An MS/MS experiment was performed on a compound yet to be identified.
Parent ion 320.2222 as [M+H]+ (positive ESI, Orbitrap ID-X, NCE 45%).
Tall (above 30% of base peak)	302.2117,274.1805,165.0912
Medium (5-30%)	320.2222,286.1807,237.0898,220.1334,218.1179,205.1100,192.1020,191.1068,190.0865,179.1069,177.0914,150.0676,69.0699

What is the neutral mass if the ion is [M+H]+? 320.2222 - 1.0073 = 319.2149 Da.
The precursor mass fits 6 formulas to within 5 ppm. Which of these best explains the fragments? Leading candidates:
C19H29NO3 +0.6 ppm, 94%
C12H29N7OS -1.6 ppm, 22%
C14H30ClN5O +3.2 ppm, 34%
Top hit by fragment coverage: C19H29NO3 [+0.6 ppm, RDBE 6]
My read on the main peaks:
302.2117 C19H28NO2+, loss of water (H2O)
286.1807 C18H24NO2+, loss of CH6O
274.1805 C17H24NO2+, loss of C2H6O
218.1179 C13H16NO2+, loss of C6H14O
205.1100 C12H15NO2+, loss of C7H15O
192.1020 C11H14NO2+, loss of C8H16O
190.0865 C11H12NO2+, loss of C8H18O
165.0912 C10H13O2+, loss of C9H17NO
150.0676 C9H10O2+, loss of C10H20NO
Interpreted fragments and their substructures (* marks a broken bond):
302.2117 *C1CC2c3cc(OC)c(OC)cc3CCN2CC1CC(C)C
218.1179 *CC1c2cc(OC)c(OC)cc2CCN1C*
192.1020 *C1c2cc(OC)c(OC)cc2CCN1*
190.0865 *C1c2cc(OC)c(OC)cc2CCN1*
Hence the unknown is C1(O)CC2c3cc(OC)c(OC)cc3CCN2CC1CC(C)C, corresponding to C19H29NO3.
Chemotaxonomic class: Organoheterocyclic compounds / Tetrahydroisoquinolines
